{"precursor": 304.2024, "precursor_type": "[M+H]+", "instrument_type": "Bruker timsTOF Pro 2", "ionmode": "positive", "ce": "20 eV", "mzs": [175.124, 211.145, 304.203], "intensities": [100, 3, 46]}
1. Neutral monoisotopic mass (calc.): 303.1947
2. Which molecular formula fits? C17H25N3O2
3. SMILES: O=C(C1CCCCN1Cc1cccnc1)N1CCCC(O)C1
